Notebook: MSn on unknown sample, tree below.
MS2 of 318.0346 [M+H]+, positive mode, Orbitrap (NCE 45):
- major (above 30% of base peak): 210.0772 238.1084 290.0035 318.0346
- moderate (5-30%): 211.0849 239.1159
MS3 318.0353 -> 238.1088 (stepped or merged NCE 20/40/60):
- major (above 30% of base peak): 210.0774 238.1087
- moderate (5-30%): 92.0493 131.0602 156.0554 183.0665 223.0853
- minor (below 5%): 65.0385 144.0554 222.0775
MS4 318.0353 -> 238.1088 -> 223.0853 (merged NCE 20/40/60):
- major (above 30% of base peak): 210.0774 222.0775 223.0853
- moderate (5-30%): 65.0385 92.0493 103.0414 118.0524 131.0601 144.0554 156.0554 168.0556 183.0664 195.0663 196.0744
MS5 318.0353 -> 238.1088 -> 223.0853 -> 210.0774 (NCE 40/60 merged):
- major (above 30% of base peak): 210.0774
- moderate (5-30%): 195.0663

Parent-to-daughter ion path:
C13H13BrN5+ -(BrH)-> C13H12N5+ -(CH3)-> C12H9N5+ -(CH)-> C11H8N5+
Formula	C13H12BrN5
Smiles	CCn1cnc2c(Nc3cccc(Br)c3)ncnc21
